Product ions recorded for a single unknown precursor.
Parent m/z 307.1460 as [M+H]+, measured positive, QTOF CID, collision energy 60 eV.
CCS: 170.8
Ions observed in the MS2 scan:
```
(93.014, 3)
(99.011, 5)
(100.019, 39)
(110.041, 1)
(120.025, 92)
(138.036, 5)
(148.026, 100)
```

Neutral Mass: 306.1380
Fragments: 120.025 C7H3FN+
Formula: C16H19FN2O3
Groups: amide, methoxy, nitrile, benzene ring, aryl fluoride
Smiles: COCCN(C(=O)c1ccc(F)c(C#N)c1)C1CCOC1C
